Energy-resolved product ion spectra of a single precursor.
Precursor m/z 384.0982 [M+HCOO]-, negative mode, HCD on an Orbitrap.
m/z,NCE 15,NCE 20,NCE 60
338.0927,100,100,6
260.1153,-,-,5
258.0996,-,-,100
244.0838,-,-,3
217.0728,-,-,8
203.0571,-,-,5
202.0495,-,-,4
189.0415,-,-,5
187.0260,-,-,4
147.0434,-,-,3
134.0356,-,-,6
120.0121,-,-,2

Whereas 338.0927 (C13H16N5O4S-) is the most intense fragment under gentle conditions, 258.0996 (C12H12N5O2-) prevails under harsh ones.
1. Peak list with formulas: 338.0927 C13H16N5O4S-; 258.0996 C12H12N5O2-
2. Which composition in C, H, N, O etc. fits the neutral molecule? C13H17N5O4S
3. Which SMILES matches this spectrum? c1c(C(=O)N2CCN(S(C)(=O)=O)C(C)C2)cnc2[nH]c(=O)[nH]c12
